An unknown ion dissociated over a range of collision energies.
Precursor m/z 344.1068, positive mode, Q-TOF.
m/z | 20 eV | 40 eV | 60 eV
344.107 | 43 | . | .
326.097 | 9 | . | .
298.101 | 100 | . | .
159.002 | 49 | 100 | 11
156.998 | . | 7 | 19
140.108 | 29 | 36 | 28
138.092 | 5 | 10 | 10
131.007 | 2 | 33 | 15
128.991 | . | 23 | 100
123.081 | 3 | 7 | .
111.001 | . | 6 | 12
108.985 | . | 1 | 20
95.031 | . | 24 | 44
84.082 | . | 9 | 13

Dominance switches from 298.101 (C15H18ClFNO2+) to 128.991 (C6H3ClF+) across the collision energy range.
Adduct	[M+H]+
Formula	C16H19ClFNO4
Smiles	O=C(O)CCC1CCCCN1C(=O)COc1ccc(F)cc1Cl
